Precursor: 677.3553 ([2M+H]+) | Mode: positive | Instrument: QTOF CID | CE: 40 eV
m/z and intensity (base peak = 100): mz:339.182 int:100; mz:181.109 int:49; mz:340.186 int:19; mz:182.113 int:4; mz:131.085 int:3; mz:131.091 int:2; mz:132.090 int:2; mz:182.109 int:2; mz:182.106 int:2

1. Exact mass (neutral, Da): 338.1743
2. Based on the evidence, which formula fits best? C19H22N4O2
3. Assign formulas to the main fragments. 339.182 C19H23N4O2+; 181.109 C8H13N4O+
4. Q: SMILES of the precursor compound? O=C(C1CCCc2ccccc21)N1CCN(c2ccc(=O)[nH]n2)CC1
